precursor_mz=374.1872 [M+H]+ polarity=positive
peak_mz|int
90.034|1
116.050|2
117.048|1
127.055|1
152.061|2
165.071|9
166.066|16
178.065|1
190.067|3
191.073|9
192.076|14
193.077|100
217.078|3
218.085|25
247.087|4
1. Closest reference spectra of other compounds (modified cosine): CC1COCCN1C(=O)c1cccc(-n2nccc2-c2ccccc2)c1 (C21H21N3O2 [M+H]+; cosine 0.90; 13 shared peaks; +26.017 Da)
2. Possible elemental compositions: C10H22F3N9O3 (+0.4 ppm), C11H26F2N7O3P (-1.0 ppm), C23H23N3O2 (+2.4 ppm), C14H30F2N3O2PS (+9.3 ppm); 67 CHNOPSFCl formulas within 10 ppm
3. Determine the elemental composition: C23H23N3O2
4. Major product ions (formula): 247.087 C16H11N2O+; 218.085 C15H10N2+; 166.066 C12H8N+
5. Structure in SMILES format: O=C(c1cccc(-n2nccc2-c2ccccc2)c1)N1CCOC2(CCC2)C1
6. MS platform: Bruker timsTOF Pro 2
7. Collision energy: 60 eV
8. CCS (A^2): 193.9
